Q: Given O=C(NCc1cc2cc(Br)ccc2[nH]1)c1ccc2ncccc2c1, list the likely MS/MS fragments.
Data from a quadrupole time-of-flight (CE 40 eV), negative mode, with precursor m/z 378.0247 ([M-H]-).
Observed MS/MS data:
{"m_z": [223.971, 193.960, 171.056, 78.920],
 "y": [18, 54, 100, 4],
 "assignment": ["", "C8H5BrN-", "C10H7N2O-", "Br-"]}
